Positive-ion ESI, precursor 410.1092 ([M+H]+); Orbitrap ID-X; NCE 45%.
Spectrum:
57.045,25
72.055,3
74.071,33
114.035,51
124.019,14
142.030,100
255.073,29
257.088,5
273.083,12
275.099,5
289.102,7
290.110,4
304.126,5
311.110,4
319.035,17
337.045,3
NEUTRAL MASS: 409.1020
PRECURSOR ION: C17H18F2N5O3S+
FRAGMENTS: 319.035 C15H9F2N2O2S+; 255.073 C15H9F2N2+; 124.019 C6H3FNO+; 74.071 C2H8N3+; 57.045 C2H5N2+
FORMULA: C17H17F2N5O3S
RDBE: 11
CLASS: Benzenoids > Benzene and substituted derivatives > Anilides
GROUPS: amide; sulfonamide; guanidine; benzene ring; pyridine; aryl fluoride
NAME: Verubecestat
SMILES: CN1C(N)=NC(C)(c2cc(NC(=O)c3ccc(F)cn3)ccc2F)CS1(=O)=O
